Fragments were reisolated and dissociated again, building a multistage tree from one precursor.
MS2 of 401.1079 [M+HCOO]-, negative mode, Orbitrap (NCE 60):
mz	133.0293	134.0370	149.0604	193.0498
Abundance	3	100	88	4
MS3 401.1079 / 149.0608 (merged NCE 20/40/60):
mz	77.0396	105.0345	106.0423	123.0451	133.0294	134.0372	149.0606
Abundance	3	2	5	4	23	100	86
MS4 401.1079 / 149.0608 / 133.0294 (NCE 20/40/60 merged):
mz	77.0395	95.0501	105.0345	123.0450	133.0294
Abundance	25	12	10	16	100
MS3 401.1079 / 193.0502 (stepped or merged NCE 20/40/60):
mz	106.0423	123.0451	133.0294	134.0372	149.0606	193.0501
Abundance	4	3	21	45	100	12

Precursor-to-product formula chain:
C17H21O11-, minus C8H12O9 gives C9H9O2-, minus CH4 gives C8H5O2-
C17H21O11-, minus C7H12O7 gives C10H9O4-
{"formula": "C16H20O9", "name": "2-beta-D-Glucopyranosyloxy-4-methoxy-cis-cinnamic acid", "smiles": "COc1ccc(C=CC(=O)O)c(OC2OC(CO)C(O)C(O)C2O)c1", "main_family": "Asteraceae"}
